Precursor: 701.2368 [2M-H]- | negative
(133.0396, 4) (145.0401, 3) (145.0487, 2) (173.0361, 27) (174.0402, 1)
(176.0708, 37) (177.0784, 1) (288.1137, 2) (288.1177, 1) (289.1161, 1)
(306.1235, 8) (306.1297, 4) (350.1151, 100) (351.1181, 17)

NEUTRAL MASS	351.1219
FORMULA	C19H17N3O4
PRECURSOR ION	C38H33N6O8-
RDBE	13
SMILES	O=C(O)C1Cc2ccccc2CN1C(=O)Cn1c(=O)[nH]c2ccccc21
INSTRUMENT	Bruker timsTOF Pro 2
COLLISION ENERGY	stepped 20/40/60 eV
CCS	245.7
